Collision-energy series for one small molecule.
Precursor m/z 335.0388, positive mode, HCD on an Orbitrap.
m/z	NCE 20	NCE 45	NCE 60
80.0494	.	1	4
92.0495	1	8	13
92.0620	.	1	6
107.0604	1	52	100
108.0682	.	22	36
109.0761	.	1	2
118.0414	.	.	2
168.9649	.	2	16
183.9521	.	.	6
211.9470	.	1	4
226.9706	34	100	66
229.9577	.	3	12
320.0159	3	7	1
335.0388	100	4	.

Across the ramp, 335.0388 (C15H16BrN2O2+) is the base peak at the low end and 107.0604 (C6H7N2+) at the high end.
Ion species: [M+H]+
Assign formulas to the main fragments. 226.9706 C9H8BrO2+; 168.9649 C7H6Br+; 108.0682 C6H8N2+; 107.0604 C6H7N2+; 92.0495 C6H6N+
Best-fit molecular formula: C15H15BrN2O2
Structure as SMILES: COc1c(C)cc(Br)cc1C(=O)NCc1cccnc1
